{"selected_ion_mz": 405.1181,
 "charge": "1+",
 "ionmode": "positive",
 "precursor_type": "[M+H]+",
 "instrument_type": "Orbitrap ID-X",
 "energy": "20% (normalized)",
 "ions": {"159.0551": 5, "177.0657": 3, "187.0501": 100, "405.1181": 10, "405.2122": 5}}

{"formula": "C19H15F3N4O3", "fragments": "187.0501 C10H7N2O2+; 159.0551 C9H7N2O+", "smiles": "O=C(Cn1cnc2ccccc2c1=O)N1CC(Oc2ccnc(C(F)(F)F)c2)C1"}
